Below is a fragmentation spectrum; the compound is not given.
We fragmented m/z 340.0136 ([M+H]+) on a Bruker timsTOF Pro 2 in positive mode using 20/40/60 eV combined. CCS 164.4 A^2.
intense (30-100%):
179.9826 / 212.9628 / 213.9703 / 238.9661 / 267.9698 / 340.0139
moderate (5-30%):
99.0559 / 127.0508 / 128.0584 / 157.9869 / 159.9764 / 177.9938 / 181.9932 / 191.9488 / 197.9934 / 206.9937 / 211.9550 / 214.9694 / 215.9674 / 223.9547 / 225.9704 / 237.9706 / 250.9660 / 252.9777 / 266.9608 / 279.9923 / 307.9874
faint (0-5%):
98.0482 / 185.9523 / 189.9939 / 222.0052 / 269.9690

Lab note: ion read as [M+H]+, so M = 340.0136 - 1.0073 = 339.0063 Da.
Accurate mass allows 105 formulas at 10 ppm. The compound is C11H9ClF3N3O2S (+2.1 ppm, 7 rings plus double bonds).
Assign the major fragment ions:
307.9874 C10H6ClF3N3OS+, loss of methanol (CH4O)
279.9923 C9H6ClF3N3S+, loss of C2H4O2
225.9704 C7H4ClF3NS+, loss of C4H6N2O2
213.9703 C6H4ClF3NS+, loss of C5H6N2O2
212.9628 C6H3ClF3NS+, loss of C5H7N2O2
179.9826 C6H2ClF3N+, loss of C5H8N2O2S
177.9938 C6H3F3NS+, loss of C5H7ClN2O2
Suggested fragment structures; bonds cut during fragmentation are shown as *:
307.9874 *Cc1nc(CSc2ncc(C(F)(F)F)cc2Cl)no1
225.9704 *CSc1ncc(C(F)(F)F)cc1Cl
213.9703 *Sc1ncc(C(F)(F)F)cc1Cl
212.9628 *Sc1ncc(C(F)(F)F)cc1Cl
Identified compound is 3-chloro-2-({[5-(methoxymethyl)-1,2,4-oxadiazol-3-yl]methyl}sulfanyl)-5-(trifluoromethyl)pyridine; C11H9ClF3N3O2S; COCc1nc(CSc2ncc(C(F)(F)F)cc2Cl)no1
